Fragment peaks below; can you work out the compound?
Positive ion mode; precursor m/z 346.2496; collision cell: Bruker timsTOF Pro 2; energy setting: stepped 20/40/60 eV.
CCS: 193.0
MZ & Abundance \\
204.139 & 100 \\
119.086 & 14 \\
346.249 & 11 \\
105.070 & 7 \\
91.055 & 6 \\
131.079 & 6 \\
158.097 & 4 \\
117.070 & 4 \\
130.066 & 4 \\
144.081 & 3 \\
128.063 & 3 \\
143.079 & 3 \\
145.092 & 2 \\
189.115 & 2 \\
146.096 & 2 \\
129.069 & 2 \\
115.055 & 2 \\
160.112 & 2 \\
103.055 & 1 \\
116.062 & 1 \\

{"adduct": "[M+H]+", "formula": "C20H31N3O2", "smiles": "Cc1ccc(C(CN2CCOCC2)NCC(=O)NC2CCCC2)cc1"}
